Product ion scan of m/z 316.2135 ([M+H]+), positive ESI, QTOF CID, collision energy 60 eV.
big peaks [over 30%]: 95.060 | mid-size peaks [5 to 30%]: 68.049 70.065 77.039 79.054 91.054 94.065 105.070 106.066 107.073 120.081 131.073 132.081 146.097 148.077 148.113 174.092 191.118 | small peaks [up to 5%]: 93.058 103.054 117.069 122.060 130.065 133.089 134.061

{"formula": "C17H25N5O", "precursor_ion": "C17H26N5O+", "smiles": "CNC(=O)c1ccc(C2CCCCN2Cc2n[nH]cc2C)n1C"}
